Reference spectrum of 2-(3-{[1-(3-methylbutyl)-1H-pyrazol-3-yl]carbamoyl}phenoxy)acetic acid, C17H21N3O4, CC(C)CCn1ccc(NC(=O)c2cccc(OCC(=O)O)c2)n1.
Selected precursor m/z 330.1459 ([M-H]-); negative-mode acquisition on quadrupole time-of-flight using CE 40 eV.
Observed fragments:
strong (>30%): 272.140 [C15H18N3O2-]
medium (5-30%): 202.062 [C10H8N3O2-] 200.046 [C10H6N3O2-] 201.054 93.034 [C6H5O-] 178.099 [C9H12N3O-]
weak (<5%): 108.020 [C4H2N3O-] 136.041 [C7H6NO2-]
